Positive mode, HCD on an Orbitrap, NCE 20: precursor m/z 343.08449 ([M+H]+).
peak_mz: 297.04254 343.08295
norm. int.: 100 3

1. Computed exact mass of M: 342.0771
2. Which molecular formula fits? C18H15ClN2O3
3. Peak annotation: 297.04254 C16H10ClN2O2+
4. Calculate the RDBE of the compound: 12
5. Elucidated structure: CCOC(=O)c1c(N)c(C(=O)c2ccc(Cl)cc2)n2ccccc12
6. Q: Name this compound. ethyl 2-amino-3-(4-chlorobenzoyl)-1-indolizinecarboxylate
